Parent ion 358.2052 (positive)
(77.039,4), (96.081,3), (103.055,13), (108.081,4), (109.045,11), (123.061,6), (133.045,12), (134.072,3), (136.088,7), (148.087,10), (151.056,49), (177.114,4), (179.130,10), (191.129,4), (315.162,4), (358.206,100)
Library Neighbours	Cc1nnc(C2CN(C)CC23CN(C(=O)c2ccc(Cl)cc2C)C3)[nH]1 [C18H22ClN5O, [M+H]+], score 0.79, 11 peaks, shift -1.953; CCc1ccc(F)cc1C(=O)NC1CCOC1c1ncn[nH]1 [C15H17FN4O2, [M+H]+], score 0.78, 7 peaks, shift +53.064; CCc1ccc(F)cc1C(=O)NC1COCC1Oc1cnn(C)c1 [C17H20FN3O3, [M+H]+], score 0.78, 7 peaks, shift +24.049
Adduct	[M+H]+
Candidate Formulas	C18H31NO4S (+1.5 ppm), C19H27N5S (-2.2 ppm), C19H24FN5O (+4.0 ppm), C11H28FN7O3S (+5.8 ppm); 37 CHNOPSFCl formulas within 10 ppm
Formula	C19H24FN5O
Fragments	151.056 C9H8FO+, 148.087 C8H10N3+, 133.045 C9H6F+, 109.045 C7H6F+, 103.055 C8H7+
Diagnostic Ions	109.045 = fluorobenzyl
Smiles	CCc1ccc(F)cc1C(=O)N1CC2(CN(C)CC2c2nnc(C)[nH]2)C1
Name	2-(2-ethyl-5-fluorobenzoyl)-6-methyl-8-(5-methyl-4H-1,2,4-triazol-3-yl)-2,6-diazaspiro[3.4]octane
Instrument	Bruker timsTOF Pro 2
Collision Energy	stepped 20/40/60 eV
